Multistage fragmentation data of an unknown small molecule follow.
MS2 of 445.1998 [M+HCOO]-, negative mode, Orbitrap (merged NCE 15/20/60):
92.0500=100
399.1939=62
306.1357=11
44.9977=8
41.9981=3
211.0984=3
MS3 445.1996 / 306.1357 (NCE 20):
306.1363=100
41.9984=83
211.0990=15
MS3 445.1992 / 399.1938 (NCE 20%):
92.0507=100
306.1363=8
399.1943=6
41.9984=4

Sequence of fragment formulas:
C24H25N6O3-, minus C7H9NO2 gives C17H16N5O-
C24H25N6O3-, minus CH2O2 gives C23H23N6O-
Formula: C23H24N6O
Smiles: O=C(Nc1ccccc1)N1CCC(Nc2nc(-c3cccnc3)nc3c2CCC3)C1
